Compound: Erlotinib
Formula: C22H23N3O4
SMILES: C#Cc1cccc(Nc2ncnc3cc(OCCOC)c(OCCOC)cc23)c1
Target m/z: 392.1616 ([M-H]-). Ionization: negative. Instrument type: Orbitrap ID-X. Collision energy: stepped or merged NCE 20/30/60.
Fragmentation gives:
medium, 5–30 %	302.0922 [C18H12N3O2-] / 275.0692 / 218.0714 / 288.0764 [C17H10N3O2-]
strong, > 30 %	392.1596 [C22H22N3O4-] / 246.0661 [C15H8N3O-] / 333.1104 / 274.0611 [C16H8N3O2-]
